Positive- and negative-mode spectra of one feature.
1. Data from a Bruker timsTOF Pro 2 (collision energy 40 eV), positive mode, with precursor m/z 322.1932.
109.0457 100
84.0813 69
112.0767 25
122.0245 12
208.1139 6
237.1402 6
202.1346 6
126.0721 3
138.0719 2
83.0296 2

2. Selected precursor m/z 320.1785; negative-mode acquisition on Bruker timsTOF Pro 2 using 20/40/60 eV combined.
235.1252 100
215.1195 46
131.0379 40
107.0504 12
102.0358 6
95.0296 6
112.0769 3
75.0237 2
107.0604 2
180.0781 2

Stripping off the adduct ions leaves 321.1859 from 322.1932 as [M+H]+; 321.1858 from 320.1785 as [M-H]-.
formula	C17H24FN3O2
fragments	from the [M-H]- precursor, 235.1252 C13H16FN2O-, 215.1195 C13H15N2O-, 131.0379 C8H5NO-, 107.0504 C7H7O-, 95.0296 C6H4F-
smiles	CC(C)NC(=O)N1CCCC(C(=O)NCc2ccccc2F)C1
